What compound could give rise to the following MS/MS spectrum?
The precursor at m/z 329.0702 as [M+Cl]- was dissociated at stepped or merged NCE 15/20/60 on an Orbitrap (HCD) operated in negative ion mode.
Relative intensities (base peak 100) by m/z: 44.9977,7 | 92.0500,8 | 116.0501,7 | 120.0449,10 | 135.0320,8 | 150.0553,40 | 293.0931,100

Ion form [M+Cl]-; neutral M computed as 329.0702 - 34.9694 = 294.1008.
With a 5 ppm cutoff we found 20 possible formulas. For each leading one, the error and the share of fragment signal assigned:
C17H14N2O3 +1.2 ppm, 100%
C14H15FN2O4 -2.7 ppm, 100%
C11H15N6O2P +4.7 ppm, 100%
Parsimony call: C17H14N2O3 (+1.2 ppm, RDBE 12) beats C14H15FN2O4, which covers the fragments equally but needs more heteroatom kinds.
Breaking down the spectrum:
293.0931 C17H13N2O3-, loss of hydrogen chloride (ClH)
150.0553 C8H8NO2-, loss of C9H6ClNO
120.0449 C7H6NO-, loss of C10H8ClNO2
116.0501 C8H6N-, loss of C9H8ClNO3
92.0500 C6H6N-, loss of C11H8ClNO3
44.9977 CHO2-, loss of C16H13ClN2O
Substructures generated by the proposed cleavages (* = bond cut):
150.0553 *Nc1ccccc1C(=O)OC
116.0501 *c1c[nH]c2ccccc12
92.0500 *Nc1ccccc1*
Final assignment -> Cephalandole B, C17H14N2O3, COC(=O)c1ccccc1NC(=O)c1c[nH]c2ccccc12
